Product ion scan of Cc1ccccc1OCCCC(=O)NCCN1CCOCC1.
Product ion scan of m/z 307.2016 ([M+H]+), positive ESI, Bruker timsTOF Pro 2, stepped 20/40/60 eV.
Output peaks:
69.034 = 127 C4H5O+
84.081 = 140 C5H10N+
85.053 = 114 C4H7NO+
91.055 = 43 C7H7+
109.065 = 48 C7H9O+
112.076 = 520 C6H10NO+
114.092 = 220 C6H12NO+
220.134 = 881 C13H18NO2+
307.202 = 999 C17H27N2O3+
Collision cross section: 167.8
